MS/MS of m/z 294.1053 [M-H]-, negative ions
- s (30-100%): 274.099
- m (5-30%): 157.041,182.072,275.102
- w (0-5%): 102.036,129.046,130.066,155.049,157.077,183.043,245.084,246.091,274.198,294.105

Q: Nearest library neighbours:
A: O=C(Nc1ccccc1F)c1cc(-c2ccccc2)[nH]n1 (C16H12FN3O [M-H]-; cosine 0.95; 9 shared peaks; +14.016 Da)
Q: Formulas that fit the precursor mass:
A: C17H14FN3O (+1.6 ppm), C14H15F2N3O2 (-2.2 ppm), C9H18FN5O3S (+3.9 ppm), C9H18F5N3S (-5.4 ppm); 31 CHNOPSFCl formulas within 10 ppm
Q: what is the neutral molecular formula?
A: C17H14FN3O
Q: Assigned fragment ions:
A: 274.099 C17H12N3O-, 182.072 C11H8N3-
Q: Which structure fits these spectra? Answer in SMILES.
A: Cc1ccc(-c2cc(C(=O)Nc3ccccc3F)[nH]n2)cc1
Q: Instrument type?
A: Bruker timsTOF Pro 2
Q: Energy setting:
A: 20/40/60 eV combined
Q: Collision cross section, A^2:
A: 172.9
